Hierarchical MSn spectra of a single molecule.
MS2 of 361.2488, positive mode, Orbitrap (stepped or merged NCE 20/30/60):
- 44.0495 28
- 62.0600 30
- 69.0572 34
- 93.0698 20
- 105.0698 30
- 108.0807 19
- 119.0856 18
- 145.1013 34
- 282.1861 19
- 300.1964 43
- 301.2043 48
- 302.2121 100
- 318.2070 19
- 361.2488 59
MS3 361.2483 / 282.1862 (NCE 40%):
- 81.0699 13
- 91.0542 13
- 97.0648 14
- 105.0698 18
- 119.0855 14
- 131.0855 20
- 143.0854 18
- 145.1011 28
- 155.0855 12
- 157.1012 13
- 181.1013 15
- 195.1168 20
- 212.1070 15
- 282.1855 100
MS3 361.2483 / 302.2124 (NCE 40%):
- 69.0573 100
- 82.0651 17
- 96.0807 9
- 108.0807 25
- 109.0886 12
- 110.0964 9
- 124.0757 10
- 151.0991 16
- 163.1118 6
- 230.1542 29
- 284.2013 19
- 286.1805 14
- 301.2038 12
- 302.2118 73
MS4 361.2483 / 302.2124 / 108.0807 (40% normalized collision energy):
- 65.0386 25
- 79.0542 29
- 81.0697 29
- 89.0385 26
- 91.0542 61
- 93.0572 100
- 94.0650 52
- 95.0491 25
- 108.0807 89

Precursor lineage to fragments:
C21H33N2O3+, minus C2H9NO2 gives C19H24NO+
C21H33N2O3+, minus C2H5NO gives C19H28NO2+, minus C12H18O2 gives C7H10N+
{"adduct": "[M+H]+", "formula": "C21H32N2O3", "smiles": "CC12CCC3C(CC(=O)C4CC(=NOCCN)CCC43C)C1CCC2=O", "name": "Istaroxime"}
